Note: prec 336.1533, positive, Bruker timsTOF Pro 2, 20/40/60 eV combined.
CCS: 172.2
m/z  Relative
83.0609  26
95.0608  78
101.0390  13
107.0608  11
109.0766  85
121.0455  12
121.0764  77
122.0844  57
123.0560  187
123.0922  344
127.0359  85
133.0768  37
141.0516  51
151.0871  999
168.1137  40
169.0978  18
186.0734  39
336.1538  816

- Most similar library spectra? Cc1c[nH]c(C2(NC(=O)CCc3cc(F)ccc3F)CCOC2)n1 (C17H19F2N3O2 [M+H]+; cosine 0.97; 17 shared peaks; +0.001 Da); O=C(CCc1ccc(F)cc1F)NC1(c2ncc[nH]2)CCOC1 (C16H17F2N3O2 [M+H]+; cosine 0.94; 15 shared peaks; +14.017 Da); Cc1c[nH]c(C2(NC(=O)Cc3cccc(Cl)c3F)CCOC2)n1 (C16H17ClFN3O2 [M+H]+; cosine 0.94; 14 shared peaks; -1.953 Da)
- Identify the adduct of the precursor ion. [M+H]+
- Which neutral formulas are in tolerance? C14H20F3N3O3 (+1.0 ppm), C12H25N5O2S2 (+3.2 ppm), C19H26ClNS (-4.3 ppm), C17H19F2N3O2 (+4.4 ppm), C13H26N3O3PS (+8.3 ppm); 44 CHNOPSFCl formulas within 10 ppm
- What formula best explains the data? C17H19F2N3O2
- Report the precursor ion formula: C17H20F2N3O2+
- Assign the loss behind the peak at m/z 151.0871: C9H9F2NO
- Predicted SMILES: Cc1c[nH]c(C2(NC(=O)CCc3ccc(F)cc3F)CCOC2)n1
- Common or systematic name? 3-(2,4-difluorophenyl)-N-[3-(4-methyl-1H-imidazol-2-yl)oxolan-3-yl]propanamide
